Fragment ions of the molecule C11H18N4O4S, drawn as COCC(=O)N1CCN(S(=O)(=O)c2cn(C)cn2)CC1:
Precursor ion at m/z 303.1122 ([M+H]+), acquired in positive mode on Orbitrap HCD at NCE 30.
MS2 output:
- (45.0336, 32%) "C2H5O+"
- (83.0604, 22%) "C4H7N2+"
- (95.0604, 100%) "C5H7N2+"
- (97.0761, 24%) "C5H9N2+"
- (127.0867, 32%) "C6H11N2O+"
- (193.0644, 28%) "C6H13N2O3S+"
- (243.0915, 55%) "C9H15N4O2S+"
- (303.1127, 50%) "C11H19N4O4S+"
